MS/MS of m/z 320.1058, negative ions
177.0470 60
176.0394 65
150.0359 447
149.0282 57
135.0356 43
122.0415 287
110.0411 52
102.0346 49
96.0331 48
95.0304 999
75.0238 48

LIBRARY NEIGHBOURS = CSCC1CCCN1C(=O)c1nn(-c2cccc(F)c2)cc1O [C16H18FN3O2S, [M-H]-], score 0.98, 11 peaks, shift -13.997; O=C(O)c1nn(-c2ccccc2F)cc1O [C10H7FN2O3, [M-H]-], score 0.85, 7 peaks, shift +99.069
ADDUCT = [M-H]-
CANDIDATE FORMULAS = C15H16FN3O4 (+1.8 ppm), C9H20N7O2PS (-1.9 ppm), C13H21F2N3S2 (-4.4 ppm); 51 CHNOPSFCl formulas within 10 ppm
FORMULA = C15H16FN3O4
FRAGMENTS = 177.0470 C9H6FN2O-; 176.0394 C9H5FN2O-; 95.0304 C6H4F-; 75.0238 C6H3-
SMILES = O=C(c1nn(-c2cccc(F)c2)cc1O)N1CC(O)CC1CO
NAME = 1-(3-fluorophenyl)-3-[(2S,4R)-4-hydroxy-2-(hydroxymethyl)pyrrolidine-1-carbonyl]-1H-pyrazol-4-ol
INSTRUMENT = Bruker timsTOF Pro 2
COLLISION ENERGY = 40 eV
CCS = 174.6
